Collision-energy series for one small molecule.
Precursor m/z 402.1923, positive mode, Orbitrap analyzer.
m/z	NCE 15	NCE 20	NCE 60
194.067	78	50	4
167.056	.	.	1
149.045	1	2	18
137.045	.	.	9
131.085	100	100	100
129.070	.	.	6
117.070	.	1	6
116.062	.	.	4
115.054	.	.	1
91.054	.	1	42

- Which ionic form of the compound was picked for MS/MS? [M+H]+
- Annotate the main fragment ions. 194.067 C7H8N5O2+; 149.045 C6H5N4O+; 131.085 C10H11+; 91.054 C7H7+
- Formula: C23H23N5O2
- Please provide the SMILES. O=C(Cn1ncc2c(=O)[nH]cnc21)NC(CCCc1ccccc1)c1ccccc1
